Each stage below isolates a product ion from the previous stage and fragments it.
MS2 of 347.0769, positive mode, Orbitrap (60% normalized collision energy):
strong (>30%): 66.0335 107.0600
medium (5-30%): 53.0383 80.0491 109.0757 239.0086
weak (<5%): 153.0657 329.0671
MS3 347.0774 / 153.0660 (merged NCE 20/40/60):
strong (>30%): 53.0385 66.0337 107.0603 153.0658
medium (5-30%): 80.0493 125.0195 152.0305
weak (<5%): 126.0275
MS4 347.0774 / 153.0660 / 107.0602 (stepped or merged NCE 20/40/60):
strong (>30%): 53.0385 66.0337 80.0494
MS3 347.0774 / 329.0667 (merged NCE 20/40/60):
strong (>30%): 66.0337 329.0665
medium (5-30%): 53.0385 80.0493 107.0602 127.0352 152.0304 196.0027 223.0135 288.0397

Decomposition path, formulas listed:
C16H13F2N4OS+, minus H2O gives C16H11F2N4S+
{"adduct": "[M+H]+", "formula": "C16H12F2N4OS", "smiles": "Cc1ncnc(C(=O)Nc2nc(-c3ccc(F)cc3F)cs2)c1C", "name": "N-[4-(2,4-Difluorophenyl)-1,3-thiazol-2-yl]-5,6-dimethylpyrimidine-4-carboxamide"}
